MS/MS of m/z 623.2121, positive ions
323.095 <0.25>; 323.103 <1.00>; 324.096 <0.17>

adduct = [2M+Na]+
formula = C16H16N2O4
instrument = Bruker timsTOF Pro 2
collision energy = 20 eV
ccs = 240.7
